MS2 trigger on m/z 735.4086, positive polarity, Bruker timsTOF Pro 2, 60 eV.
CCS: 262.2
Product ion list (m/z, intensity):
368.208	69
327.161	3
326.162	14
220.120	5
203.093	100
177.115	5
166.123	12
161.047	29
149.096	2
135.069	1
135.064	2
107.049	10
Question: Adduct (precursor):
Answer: [2M+H]+
Question: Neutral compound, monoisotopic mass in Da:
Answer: 367.2008
Question: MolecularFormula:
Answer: C20H25N5O2
Question: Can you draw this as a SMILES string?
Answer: c1nc2c(cnn2C(C)C)cc1NC(=O)NC(C)CCc1ccc(O)cc1
